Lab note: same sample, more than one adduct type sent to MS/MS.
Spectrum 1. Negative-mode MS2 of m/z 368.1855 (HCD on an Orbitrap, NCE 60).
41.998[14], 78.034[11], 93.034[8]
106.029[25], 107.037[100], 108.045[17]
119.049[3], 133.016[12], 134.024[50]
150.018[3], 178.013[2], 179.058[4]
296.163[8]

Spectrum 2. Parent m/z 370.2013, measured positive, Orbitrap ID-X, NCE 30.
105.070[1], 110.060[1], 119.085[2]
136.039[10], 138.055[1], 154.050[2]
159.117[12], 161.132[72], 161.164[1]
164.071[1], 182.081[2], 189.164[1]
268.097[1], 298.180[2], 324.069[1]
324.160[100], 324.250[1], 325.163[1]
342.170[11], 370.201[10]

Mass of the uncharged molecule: 369.1928 from 368.1855 as [M-H]-, 369.1940 from 370.2013 as [M+H]+.
{"formula": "C22H27NO4", "fragments": "from the [M-H]- precursor, 134.024 C7H4NO2-, 108.045 C6H6NO-, 107.037 C6H5NO-, 106.029 C6H4NO-, 41.998 CNO-", "smiles": "CCOC(=O)c1cc(NC(=O)C(C)c2ccc(CC(C)C)cc2)ccc1O", "name": "ethyl 2-hydroxy-5-{[2-(4-isobutylphenyl)propanoyl]amino}benzoate"}
